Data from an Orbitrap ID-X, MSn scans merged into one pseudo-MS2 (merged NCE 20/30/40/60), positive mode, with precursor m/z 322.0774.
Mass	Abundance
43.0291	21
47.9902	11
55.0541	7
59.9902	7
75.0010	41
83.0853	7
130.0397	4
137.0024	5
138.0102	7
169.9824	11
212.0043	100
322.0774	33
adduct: [M+H]+
neutral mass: 321.0703
formula: C15H16ClN3OS
precursor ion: C15H17ClN3OS+
smiles: O=C(Nc1nnc(-c2ccccc2Cl)s1)C1CCCCC1
